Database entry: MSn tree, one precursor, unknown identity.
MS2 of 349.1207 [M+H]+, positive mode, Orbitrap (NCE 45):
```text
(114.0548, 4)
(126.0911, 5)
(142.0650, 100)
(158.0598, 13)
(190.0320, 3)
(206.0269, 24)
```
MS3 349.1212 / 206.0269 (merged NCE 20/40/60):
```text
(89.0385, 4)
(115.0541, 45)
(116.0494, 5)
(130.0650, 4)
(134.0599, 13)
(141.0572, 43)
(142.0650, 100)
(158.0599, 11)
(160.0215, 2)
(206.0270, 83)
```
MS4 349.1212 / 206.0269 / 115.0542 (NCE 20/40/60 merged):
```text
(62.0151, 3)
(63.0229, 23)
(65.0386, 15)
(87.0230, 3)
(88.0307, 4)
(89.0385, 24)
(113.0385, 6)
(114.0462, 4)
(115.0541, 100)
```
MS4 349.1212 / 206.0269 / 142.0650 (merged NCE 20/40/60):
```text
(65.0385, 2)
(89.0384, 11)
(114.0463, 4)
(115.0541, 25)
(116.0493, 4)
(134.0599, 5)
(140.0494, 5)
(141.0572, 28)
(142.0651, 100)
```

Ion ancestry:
C17H21N2O4S+, minus C7H13NO2 gives C10H8NO2S+, minus O2S gives C10H8N+
Which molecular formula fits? C17H20N2O4S
Propose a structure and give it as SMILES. CCC1C(C(=O)O)CCN1S(=O)(=O)c1c(C)ccc2cccnc12
What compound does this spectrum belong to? 2-ethyl-1-[(7-methylquinolin-8-yl)sulfonyl]pyrrolidine-3-carboxylic acid
